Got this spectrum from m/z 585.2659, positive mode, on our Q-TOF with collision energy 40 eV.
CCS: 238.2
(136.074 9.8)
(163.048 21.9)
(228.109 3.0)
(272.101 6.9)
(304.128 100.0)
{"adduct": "[2M+Na]+", "formula": "C13H19N3O4", "precursor_ion": "C26H38N6NaO8+", "smiles": "C(=O)(O)C1(COC)CCCN1C(=O)c1cc(C)n(C)n1"}
